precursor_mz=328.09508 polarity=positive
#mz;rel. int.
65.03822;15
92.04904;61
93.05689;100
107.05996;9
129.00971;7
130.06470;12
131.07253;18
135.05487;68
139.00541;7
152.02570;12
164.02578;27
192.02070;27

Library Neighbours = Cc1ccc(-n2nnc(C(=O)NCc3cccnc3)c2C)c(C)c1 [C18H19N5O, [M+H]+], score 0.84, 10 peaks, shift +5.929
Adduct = [M+H]+
Formula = C16H14ClN5O
Smiles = Cc1c(C(=O)NCc2cccnc2)nnn1-c1cccc(Cl)c1
Instrument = Orbitrap ID-X
Collision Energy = NCE 60
